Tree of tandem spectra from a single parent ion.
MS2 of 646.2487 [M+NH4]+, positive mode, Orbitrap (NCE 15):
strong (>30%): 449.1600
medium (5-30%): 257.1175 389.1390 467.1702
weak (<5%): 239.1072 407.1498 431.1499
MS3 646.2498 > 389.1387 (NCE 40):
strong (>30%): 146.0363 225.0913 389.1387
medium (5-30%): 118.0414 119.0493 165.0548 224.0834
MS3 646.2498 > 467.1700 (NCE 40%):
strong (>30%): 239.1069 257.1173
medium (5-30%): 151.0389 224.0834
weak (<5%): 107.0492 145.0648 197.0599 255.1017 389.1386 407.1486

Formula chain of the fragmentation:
C32H40NO13+ -(C8H19NO8)-> C24H21O5+
C32H40NO13+ -(C6H13NO5)-> C26H27O8+
Q: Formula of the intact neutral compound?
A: C32H36O13
Q: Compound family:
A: Phenylpropanoids and polyketides > Macrolides and analogues
Q: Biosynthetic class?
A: Terpenoids > Monoterpenoids
Q: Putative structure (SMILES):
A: O1CCc2ccc(cc2)Oc2cc(ccc2O)CCOC(=O)C2=COC(OC3OC(CO)C(O)C(O)C3O)C(=CC)C2CC1=O
Q: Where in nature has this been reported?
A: Fraxinus uhdei
